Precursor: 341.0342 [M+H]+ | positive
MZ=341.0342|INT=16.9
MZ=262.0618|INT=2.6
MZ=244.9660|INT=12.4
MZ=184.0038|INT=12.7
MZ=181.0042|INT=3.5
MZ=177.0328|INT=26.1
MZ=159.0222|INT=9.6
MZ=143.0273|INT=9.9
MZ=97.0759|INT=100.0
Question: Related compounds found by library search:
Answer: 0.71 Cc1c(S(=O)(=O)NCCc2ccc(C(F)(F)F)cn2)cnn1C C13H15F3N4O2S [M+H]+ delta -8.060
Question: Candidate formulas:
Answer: C7H9F5N4O4S (+1.3 ppm), C10H11F3N4O2S2 (-1.8 ppm), C11H12F3N2O3PS (+3.2 ppm), C17H10Cl2N4 (-3.9 ppm), C11H7F2N6O3P (-4.7 ppm); 65 CHNOPSFCl formulas within 5 ppm
Question: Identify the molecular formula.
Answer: C10H11F3N4O2S2
Question: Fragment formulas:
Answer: 244.9660 C5H4F3N2O2S2+; 181.0042 C5H4F3N2S+; 159.0222 C5H7N2O2S+; 143.0273 C5H7N2OS+; 97.0759 C5H9N2+
Question: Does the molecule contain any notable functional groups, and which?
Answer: sulfonamide; pyrazole; thiazole; trifluoromethyl
Question: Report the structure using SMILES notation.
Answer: c1(C)cnn(C)c1S(=O)(=O)NCc1nc(C(F)(F)F)cs1
Question: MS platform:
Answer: Orbitrap ID-X
Question: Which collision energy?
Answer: NCE 20%
